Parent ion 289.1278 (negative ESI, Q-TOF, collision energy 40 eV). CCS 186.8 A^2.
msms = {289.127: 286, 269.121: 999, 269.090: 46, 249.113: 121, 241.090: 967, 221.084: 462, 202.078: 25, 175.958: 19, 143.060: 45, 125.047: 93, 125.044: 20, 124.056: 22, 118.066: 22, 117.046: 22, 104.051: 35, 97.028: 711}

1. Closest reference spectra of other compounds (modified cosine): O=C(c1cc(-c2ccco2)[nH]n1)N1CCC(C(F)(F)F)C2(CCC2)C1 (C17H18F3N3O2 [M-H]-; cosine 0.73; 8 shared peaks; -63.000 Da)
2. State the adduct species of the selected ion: [M-H]-
3. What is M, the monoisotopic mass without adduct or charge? 290.1354
4. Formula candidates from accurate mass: C10H14N10O (-0.4 ppm), C12H17F3N4O (-1.3 ppm), C12H23ClN4S (+6.5 ppm), C14H26O2S2 (-8.1 ppm); 23 CHNOPSFCl formulas within 10 ppm
5. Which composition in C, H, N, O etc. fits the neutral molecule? C12H17F3N4O
6. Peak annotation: 269.121 C12H15F2N4O-, 241.090 C10H11F2N4O-, 97.028 C3H4F3-
7. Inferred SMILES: O=c1nc(CN2CCC(C(F)(F)F)C3(CCC3)C2)[nH][nH]1
8. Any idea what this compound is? 5-{[9-(trifluoromethyl)-6-azaspiro[3.5]nonan-6-yl]methyl}-2,3-dihydro-1H-1,2,4-triazol-3-one
